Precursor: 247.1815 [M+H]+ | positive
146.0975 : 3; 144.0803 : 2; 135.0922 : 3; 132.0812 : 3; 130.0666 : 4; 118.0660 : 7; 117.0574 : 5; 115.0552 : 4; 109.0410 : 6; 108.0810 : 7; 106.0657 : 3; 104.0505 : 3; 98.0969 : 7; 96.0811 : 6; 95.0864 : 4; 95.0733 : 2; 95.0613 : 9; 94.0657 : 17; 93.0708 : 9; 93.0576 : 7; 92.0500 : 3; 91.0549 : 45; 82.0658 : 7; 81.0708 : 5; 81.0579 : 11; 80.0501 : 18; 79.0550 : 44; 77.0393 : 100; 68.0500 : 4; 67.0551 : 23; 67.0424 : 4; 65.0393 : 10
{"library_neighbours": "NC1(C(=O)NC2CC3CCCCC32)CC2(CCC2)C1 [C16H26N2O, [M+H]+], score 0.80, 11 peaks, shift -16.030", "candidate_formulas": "C12H23FN2O2 (-0.5 ppm), C13H27O2P (-2.6 ppm), C15H22N2O (+4.1 ppm); 5 CHNOPSFCl formulas within 10 ppm", "formula": "C15H22N2O", "fragments": "94.0657 C6H8N+, 91.0549 C7H7+, 81.0579 C5H7N+, 80.0501 C5H6N+, 79.0550 C6H7+, 77.0393 C6H5+, 67.0551 C5H7+, 65.0393 C5H5+", "smiles": "CC(NCc1noc2c1CCCC2)C1CC12CC2", "name": "(1-{spiro[2.2]pentan-1-yl}ethyl)[(4,5,6,7-tetrahydro-1,2-benzoxazol-3-yl)methyl]amine", "instrument": "Bruker timsTOF Pro 2", "collision_energy": "60 eV"}
